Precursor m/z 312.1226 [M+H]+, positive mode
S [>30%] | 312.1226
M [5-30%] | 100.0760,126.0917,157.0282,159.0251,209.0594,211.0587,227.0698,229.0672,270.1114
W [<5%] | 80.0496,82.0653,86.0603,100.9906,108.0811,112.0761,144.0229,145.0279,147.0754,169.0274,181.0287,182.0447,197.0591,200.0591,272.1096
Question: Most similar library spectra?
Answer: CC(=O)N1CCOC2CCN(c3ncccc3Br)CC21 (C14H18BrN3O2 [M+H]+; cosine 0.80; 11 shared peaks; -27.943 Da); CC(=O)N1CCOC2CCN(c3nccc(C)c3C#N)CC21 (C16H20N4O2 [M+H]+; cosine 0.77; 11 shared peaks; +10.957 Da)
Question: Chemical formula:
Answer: C13H18ClN5O2
Question: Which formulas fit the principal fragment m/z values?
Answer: 270.1114 C11H17ClN5O+; 227.0698 C9H12ClN4O+; 209.0594 C9H10ClN4+; 197.0591 C8H10ClN4+; 126.0917 C7H12NO+; 112.0761 C6H10NO+; 100.0760 C5H10NO+; 86.0603 C4H8NO+
Question: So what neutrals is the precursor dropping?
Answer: C2H2O (ketene) to 270.1114
Question: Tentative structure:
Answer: CC(=O)N1CCOC2CCN(c3ncnc(N)c3Cl)CC21
Question: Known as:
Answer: 1-[6-(6-amino-5-chloropyrimidin-4-yl)-octahydro-2H-pyrido[4,3-b][1,4]oxazin-4-yl]ethan-1-one
Question: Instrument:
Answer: Bruker timsTOF Pro 2
Question: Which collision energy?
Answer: 20/40/60 eV combined
Question: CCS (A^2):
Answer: 169.5
